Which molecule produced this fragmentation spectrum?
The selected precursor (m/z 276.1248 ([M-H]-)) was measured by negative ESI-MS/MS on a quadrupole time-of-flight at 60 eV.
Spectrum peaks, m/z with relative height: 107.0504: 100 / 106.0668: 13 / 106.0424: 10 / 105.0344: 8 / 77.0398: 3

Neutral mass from [M-H]-: 276.1248 + 1.0073 = 277.1321 Da.
Accurate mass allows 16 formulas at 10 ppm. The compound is C15H19NO4 (+2.4 ppm, 7 rings plus double bonds).
Can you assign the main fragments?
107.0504 C7H7O-, loss of C8H11NO3
106.0668 C7H8N-, loss of C8H10O4
106.0424 C7H6O-, loss of C8H12NO3
105.0344 C7H5O-, loss of C8H13NO3
Give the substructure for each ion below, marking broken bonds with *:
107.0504 *Oc1ccc(C)cc1
106.0424 *Oc1ccc(C)cc1
105.0344 *Oc1ccc(C)cc1
The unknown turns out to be 3-methyl-1-[2-(4-methylphenoxy)acetyl]pyrrolidine-3-carboxylic acid; its formula is C15H19NO4 and its SMILES is Cc1ccc(OCC(=O)N2CCC(C)(C(=O)O)C2)cc1.
